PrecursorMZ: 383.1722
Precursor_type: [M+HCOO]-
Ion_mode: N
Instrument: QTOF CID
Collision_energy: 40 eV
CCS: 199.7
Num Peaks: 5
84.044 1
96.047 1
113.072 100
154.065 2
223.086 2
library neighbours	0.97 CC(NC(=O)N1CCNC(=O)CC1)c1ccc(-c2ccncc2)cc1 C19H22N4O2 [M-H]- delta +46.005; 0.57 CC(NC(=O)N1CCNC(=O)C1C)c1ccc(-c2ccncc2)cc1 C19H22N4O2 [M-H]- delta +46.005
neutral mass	338.1743
formula	C19H22N4O2
fragments	113.072 C5H9N2O-
smiles	CC(NC(=O)N1CCNC(=O)CC1)c1ccc(-c2cccnc2)cc1
